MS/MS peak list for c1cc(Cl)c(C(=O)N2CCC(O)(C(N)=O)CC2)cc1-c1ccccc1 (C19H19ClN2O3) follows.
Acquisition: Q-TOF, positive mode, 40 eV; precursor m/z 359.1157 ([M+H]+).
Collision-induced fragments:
Mid-size peaks, 5 to 30%: [187.0312]
Big peaks, over 30%: [215.0266; 152.0627]
CCS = 185.8
